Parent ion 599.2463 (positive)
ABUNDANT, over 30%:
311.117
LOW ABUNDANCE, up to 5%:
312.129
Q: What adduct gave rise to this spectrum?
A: [2M+Na]+
Q: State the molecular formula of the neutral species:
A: C16H17FN2O2
Q: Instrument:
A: Bruker timsTOF Pro 2
Q: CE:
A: 20/40/60 eV combined
Q: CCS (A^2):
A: 243.6
